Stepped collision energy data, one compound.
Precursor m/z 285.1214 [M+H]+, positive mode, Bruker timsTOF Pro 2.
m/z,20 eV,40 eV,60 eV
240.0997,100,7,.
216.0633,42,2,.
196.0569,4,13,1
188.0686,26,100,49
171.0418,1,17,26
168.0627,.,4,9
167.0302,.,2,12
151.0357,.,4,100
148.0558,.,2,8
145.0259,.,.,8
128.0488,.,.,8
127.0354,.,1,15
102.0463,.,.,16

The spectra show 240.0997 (C13H13F3N+) as the strongest signal at low energy, with 151.0357 (C9H5F2+) taking its place at high energy.
What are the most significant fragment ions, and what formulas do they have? 240.0997 C13H13F3N+; 216.0633 C10H9F3NO+; 196.0569 C10H8F2NO+; 188.0686 C9H9F3N+; 171.0418 C9H6F3+; 151.0357 C9H5F2+; 127.0354 C7H5F2+
Based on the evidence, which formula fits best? C14H15F3N2O
What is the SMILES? CC#CCNC(C)(C(N)=O)c1cccc(C(F)(F)F)c1
